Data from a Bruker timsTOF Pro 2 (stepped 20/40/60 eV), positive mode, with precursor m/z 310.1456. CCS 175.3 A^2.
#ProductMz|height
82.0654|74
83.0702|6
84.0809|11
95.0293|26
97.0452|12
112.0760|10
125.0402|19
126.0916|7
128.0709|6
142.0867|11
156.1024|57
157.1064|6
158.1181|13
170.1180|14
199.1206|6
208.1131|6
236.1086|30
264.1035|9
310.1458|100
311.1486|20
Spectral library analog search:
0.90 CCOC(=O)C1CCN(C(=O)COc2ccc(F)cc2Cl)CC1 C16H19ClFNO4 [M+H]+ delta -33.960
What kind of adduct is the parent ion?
[M+H]+
Candidate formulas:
C10H24N5O2PS (-1.6 ppm), C16H20FNO4 (+2.2 ppm), C14H25F2NS2 (-4.3 ppm), C9H23N7OS2 (-7.2 ppm); 29 CHNOPSFCl formulas within 10 ppm
Chemical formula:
C16H20FNO4
Assigned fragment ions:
236.1086 C13H15FNO2+, 156.1024 C8H14NO2+, 82.0654 C5H8N+
Fingerprint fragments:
84.0809 = tetrahydropyridinium (piperidine type)
Report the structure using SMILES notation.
CCOC(=O)C1CCN(C(=O)COc2ccc(F)cc2)CC1
